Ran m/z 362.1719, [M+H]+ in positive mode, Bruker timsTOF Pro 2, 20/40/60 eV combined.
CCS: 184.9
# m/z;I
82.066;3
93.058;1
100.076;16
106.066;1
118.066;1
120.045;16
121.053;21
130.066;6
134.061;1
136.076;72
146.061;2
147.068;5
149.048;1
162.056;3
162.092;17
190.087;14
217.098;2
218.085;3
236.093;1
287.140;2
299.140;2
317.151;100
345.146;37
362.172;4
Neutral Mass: 361.1638
Formula: C18H23N3O5
Neutral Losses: H3N (ammonia) to 345.146, CH3NO (formamide (or NH3 + CO)) to 317.151
Smiles: COc1ccccc1N1CC(C(=O)NC2(C(N)=O)CCOCC2)CC1=O
Name: N-(4-carbamoyloxan-4-yl)-1-(2-methoxyphenyl)-5-oxopyrrolidine-3-carboxamide
